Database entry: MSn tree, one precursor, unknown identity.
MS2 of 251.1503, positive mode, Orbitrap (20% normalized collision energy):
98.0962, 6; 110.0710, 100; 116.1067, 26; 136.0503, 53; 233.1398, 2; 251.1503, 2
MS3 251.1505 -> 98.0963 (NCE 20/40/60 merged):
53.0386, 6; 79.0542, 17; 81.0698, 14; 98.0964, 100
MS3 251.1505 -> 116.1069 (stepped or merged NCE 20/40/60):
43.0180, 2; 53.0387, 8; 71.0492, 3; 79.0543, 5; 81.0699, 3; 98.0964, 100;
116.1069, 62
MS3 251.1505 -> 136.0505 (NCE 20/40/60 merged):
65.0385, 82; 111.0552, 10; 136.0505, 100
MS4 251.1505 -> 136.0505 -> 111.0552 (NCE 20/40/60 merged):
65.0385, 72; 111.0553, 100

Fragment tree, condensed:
C12H19N4O2+ -(C6H7N3O2)-> C6H12N+
C12H19N4O2+ -(C6H5N3O)-> C6H14NO+
C12H19N4O2+ -(C6H13NO)-> C6H6N3O+
ADDUCT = [M+H]+
FORMULA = C12H18N4O2
NAME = 3-[2-(1-hydroxycyclobutyl)ethyl]-1-[(pyridazin-3-yl)methyl]urea
SMILES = O=C(NCCC1(O)CCC1)NCc1cccnn1
